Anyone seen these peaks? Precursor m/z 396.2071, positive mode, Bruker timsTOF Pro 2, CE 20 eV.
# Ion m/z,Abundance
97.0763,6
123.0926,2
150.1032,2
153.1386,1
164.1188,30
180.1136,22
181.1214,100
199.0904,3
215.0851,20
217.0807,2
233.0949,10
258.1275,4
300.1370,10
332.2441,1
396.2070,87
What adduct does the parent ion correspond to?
[M+H]+
Give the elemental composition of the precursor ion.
C18H30N5O3S+
Write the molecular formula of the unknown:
C18H29N5O3S
Compound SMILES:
CCn1cc(C2CN(S(=O)(=O)c3c(C)nn(CC(C)C)c3C)CCO2)cn1
